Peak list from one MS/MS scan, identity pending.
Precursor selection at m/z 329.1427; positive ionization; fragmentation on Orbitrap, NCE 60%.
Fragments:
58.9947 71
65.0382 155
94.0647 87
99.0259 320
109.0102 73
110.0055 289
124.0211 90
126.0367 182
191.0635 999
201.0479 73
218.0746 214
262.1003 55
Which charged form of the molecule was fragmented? [M+H]+. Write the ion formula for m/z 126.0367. C6H8NS+. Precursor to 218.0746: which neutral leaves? C6H9NO. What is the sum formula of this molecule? C17H20N4OS. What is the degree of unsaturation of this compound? 10. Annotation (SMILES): CC(C)c1sc(-n2cccc2)nc1C(=O)NCCn1cccc1.
